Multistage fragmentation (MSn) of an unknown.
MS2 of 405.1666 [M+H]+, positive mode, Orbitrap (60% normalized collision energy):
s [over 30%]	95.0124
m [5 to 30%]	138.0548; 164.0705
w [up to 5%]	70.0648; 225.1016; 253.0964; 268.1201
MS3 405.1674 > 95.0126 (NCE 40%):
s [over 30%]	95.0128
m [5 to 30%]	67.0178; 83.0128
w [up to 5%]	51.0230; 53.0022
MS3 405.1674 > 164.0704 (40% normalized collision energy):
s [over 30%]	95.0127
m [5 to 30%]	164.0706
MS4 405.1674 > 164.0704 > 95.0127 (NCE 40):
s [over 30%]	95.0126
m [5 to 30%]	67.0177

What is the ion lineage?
C21H21N6O3+ -(C16H18N6O)-> C5H3O2+
C21H21N6O3+ -(C12H11N5O)-> C9H10NO2+ -(C4H7N)-> C5H3O2+
1. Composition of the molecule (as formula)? C21H20N6O3
2. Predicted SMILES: C1CN(C(=O)c2ccco2)CCN1c1ncnc2c1cnn2-c1ccc(OC)cc1
